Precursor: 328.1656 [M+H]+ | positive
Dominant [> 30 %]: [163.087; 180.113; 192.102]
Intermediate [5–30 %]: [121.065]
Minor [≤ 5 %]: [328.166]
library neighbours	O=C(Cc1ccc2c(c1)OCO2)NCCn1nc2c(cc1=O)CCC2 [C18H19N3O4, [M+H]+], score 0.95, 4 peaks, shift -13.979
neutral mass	327.1583
candidate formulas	C18H21N3O3 (+0.1 ppm), C10H23ClFN7O2 (-0.8 ppm), C15H25ClF3NO (+2.0 ppm), C15H22FN3O4 (-3.4 ppm); 19 CHNOPSFCl formulas within 5 ppm
formula	C18H21N3O3
smiles	c1(CC(=O)NCCn2nc(C3CC3)ccc2=O)ccccc1OC
instrument	Orbitrap ID-X
collision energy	30% (normalized)
